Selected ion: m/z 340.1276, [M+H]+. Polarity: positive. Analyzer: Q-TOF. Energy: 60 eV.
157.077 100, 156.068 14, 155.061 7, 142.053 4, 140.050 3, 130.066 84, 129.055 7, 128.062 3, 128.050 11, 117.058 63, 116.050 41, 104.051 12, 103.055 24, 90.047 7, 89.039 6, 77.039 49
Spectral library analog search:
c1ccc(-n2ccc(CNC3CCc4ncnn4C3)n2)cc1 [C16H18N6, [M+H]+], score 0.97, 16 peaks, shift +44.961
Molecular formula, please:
C16H16F3N3O2
Proposed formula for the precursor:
C16H17F3N3O2+
Interpreted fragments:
156.068 C10H8N2+, 128.050 C9H6N+, 77.039 C6H5+
What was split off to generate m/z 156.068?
C6H9F3NO2
What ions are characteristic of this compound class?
77.039 = phenyl
RDBE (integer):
9
Identify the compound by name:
(3S,4S)-1-[(1-phenyl-1H-pyrazol-3-yl)methyl]-4-(trifluoromethyl)pyrrolidine-3-carboxylic acid
Structure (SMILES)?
O=C(O)C1CN(Cc2ccn(-c3ccccc3)n2)CC1C(F)(F)F
